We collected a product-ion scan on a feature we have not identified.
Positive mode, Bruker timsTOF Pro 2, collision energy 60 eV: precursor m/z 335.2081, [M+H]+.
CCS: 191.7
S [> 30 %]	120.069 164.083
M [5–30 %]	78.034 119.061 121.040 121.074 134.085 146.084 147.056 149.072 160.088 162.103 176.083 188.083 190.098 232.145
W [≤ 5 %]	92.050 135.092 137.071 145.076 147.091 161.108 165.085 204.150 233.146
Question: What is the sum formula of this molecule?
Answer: C17H26N4O3
Question: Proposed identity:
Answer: (2R)-4-methyl-2-{[2-(4-methylpiperazin-1-yl)pyridin-4-yl]formamido}pentanoic acid
Question: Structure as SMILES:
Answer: CC(C)CC(NC(=O)c1ccnc(N2CCN(C)CC2)c1)C(=O)O
